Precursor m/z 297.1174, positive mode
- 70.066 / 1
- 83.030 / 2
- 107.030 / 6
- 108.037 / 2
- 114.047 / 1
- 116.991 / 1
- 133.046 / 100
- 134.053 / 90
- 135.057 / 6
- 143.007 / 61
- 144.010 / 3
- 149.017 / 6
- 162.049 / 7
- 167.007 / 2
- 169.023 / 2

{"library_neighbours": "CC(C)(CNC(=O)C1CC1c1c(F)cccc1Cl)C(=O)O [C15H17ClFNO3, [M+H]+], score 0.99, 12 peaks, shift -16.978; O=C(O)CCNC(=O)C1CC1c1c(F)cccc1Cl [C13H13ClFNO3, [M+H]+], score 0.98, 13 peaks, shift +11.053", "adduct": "[M+H]+", "neutral_mass": "296.1092", "candidate_formulas": "C15H18ClFN2O (+3.2 ppm), C8H20N6O2S2 (+4.1 ppm), C8H15ClF2N8 (+8.4 ppm), C10H21ClN4O2S (+9.3 ppm); 33 CHNOPSFCl formulas within 10 ppm", "formula": "C15H18ClFN2O", "fragments": "143.007 C7H5ClF+, 134.053 C9H7F+, 133.046 C9H6F+", "smiles": "CN(C(=O)C1CC1c1c(F)cccc1Cl)C1CCNC1", "instrument": "Bruker timsTOF Pro 2", "collision_energy": "60 eV", "ccs": "169.9"}
